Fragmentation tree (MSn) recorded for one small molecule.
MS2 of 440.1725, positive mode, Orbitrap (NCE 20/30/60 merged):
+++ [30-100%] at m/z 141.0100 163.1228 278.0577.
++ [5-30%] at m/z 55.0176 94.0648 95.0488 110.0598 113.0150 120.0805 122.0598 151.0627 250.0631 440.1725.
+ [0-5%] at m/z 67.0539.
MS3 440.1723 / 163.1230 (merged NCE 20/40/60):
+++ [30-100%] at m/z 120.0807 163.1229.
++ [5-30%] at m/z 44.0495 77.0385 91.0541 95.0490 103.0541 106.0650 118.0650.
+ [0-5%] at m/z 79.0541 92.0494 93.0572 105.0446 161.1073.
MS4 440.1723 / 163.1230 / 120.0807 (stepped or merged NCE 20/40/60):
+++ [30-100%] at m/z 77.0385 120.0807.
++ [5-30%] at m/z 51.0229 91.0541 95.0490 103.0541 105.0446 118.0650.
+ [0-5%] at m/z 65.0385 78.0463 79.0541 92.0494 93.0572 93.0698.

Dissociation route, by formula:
C24H27ClN3O3+, minus C14H12ClNO3 gives C10H15N2+, minus C2H5N gives C8H10N+
adduct: [M+H]+
formula: C24H26ClN3O3
smiles: O=C(COc1ccc(Cl)cc1)NCC(c1ccco1)N1CCN(c2ccccc2)CC1
